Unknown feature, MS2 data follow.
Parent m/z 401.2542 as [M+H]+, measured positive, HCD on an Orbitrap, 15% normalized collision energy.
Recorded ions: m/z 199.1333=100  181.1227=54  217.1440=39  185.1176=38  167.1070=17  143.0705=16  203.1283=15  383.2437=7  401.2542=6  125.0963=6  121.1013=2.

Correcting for [M+H]+, the parent compound comes out at 401.2542 - 1.0073 = 400.2469 Da.
For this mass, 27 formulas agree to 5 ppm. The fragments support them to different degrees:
C12H30F2N10O3 -0.3 ppm, 57%
C22H32N4O3 -1.3 ppm, 79%
C13H34FN8O3P -1.6 ppm, 54%
C21H36O7 +2.0 ppm, 100%
C19H33FN4O4 -4.1 ppm, 98%
Coverage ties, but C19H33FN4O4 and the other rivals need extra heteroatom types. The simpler C21H36O7 is right (+2.0 ppm; RDBE 4).
Main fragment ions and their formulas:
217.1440 C11H21O4+, loss of C10H16O3
199.1333 C11H19O3+, loss of C10H18O4
185.1176 C10H17O3+, loss of C11H20O4
181.1227 C11H17O2+, loss of C10H20O5
167.1070 C10H15O2+, loss of C11H22O5
Fragment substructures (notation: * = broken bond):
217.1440 *OC(=O)C(C)C1CCC(CC(O)CC)O1
199.1333 *C(=O)C(C)C1CCC(CC(O)CC)O1
185.1176 *C(C)CC1CCC(C(C)C(=O)O)O1
181.1227 *C(=O)C(C)C1CCC(CC(*)CC)O1
Annotated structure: Bonactin (C21H36O7), CCC(O)CC1CCC(C(C)C(=O)OC(C)CC2CCC(C(C)C(=O)O)O2)O1
What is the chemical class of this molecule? Organic acids and derivatives > Carboxylic acids and derivatives > Dicarboxylic acids and derivatives
